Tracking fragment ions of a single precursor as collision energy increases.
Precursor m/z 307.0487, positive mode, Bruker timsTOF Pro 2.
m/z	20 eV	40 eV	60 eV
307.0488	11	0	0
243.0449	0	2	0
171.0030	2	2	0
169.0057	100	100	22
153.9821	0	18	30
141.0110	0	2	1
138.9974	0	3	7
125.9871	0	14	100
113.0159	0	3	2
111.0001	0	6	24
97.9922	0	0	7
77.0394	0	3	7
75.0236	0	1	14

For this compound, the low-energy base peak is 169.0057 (C8H6ClO2+) and the high-energy base peak is 125.9871 (C6H3ClO+).
Question: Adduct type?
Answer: [M+H]+
Question: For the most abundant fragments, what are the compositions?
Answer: 169.0057 C8H6ClO2+, 153.9821 C7H3ClO2+, 125.9871 C6H3ClO+, 111.0001 C6H4Cl+, 75.0236 C6H3+
Question: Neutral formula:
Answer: C14H11ClN2O4
Question: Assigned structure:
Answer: COc1cccc(Cl)c1C(=O)Nc1ccc([N+](=O)[O-])cc1
